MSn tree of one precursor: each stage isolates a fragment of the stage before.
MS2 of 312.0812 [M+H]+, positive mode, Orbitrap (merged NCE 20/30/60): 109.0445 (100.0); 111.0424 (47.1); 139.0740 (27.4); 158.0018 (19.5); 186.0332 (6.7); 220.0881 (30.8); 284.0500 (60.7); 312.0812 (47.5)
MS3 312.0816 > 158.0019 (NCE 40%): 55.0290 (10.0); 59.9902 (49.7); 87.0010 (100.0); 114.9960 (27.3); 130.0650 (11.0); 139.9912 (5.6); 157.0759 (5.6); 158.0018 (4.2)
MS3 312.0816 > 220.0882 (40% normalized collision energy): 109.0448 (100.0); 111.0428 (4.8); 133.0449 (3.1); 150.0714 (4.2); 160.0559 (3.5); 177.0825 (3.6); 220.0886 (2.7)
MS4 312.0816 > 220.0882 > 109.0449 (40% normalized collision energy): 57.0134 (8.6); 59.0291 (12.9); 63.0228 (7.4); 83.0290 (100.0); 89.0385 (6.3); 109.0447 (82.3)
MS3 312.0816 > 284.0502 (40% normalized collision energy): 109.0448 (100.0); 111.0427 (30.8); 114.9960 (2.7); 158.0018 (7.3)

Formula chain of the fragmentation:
C13H15FN3O3S+ -(C9H11FO)-> C4H4N3O2S+
C13H15FN3O3S+ -(C2H4)-> C11H11FN3O3S+
Neutral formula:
C13H14FN3O3S
Tentative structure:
CCOc1ncc(NS(=O)(=O)Cc2ccccc2F)cn1
